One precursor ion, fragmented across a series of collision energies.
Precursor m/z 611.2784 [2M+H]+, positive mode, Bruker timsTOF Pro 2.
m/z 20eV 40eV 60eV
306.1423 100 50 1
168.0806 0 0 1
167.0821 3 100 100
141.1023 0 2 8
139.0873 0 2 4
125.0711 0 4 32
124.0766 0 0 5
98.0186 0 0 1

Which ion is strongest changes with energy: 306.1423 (C13H19F3N3O2+) at the low end, 167.0821 (C8H11N2O2+) at the high end.
Q: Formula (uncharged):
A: C13H18F3N3O2
Q: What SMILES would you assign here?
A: C1CC2CN(C(=O)NC(C3CC3)C(F)(F)F)CCN2C1=O
